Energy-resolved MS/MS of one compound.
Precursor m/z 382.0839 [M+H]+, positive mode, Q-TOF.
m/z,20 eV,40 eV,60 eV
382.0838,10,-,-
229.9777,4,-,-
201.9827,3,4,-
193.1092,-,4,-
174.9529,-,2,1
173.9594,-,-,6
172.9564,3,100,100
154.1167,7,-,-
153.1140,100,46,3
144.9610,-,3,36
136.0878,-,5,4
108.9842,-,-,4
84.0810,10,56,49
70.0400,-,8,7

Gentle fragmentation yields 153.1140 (C7H13N4+) as the main ion, while stronger fragmentation makes 172.9564 (C7H3Cl2O+) the main ion.
MS2 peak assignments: 172.9564 C7H3Cl2O+, 153.1140 C7H13N4+, 144.9610 C6H3Cl2+, 84.0810 C5H10N+. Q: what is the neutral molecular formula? C16H17Cl2N5O2. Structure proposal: c1cc(Cl)c(Cl)cc1C(=O)NCC(=O)N1CCCCC1c1nc[nH]n1.
